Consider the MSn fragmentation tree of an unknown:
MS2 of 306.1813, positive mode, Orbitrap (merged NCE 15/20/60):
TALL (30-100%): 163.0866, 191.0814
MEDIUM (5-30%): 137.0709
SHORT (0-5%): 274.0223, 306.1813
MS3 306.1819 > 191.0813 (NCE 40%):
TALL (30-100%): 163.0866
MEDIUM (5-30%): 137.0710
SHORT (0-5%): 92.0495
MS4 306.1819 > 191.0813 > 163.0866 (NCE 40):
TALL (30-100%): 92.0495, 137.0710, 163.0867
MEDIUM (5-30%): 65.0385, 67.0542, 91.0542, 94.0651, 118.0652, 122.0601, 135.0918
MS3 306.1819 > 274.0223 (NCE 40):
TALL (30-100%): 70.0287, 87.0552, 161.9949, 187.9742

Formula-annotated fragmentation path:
C16H24N3O3+ -(C6H13NO)-> C10H11N2O2+ -(CO)-> C9H11N2O+
- Ionization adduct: [M+H]+
- Which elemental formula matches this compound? C16H23N3O3
- Give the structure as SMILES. O1CCC(CNC(=O)C(C)n2nc3c(cc2=O)CCC3)CC1
